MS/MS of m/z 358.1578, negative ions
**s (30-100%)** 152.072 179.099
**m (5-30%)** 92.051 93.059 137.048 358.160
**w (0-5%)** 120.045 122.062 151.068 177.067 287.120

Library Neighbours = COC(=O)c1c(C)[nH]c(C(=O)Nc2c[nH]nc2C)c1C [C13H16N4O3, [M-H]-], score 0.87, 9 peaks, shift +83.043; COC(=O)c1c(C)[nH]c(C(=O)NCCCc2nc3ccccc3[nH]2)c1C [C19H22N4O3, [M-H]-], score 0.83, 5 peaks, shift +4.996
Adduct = [M-H]-
Neutral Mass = 359.1645
Formula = C19H22FN3O3
Precursor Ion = C19H21FN3O3-
Groups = ester, amide, methoxy, aniline nitrogen, benzene ring, pyrrolidine, aryl fluoride
Smiles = COC(=O)c1c(C)[nH]c(C(=O)Nc2cc(F)cc(N3CCCC3)c2)c1C
Instrument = Bruker timsTOF Pro 2
Collision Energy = 40 eV
Ccs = 196.8
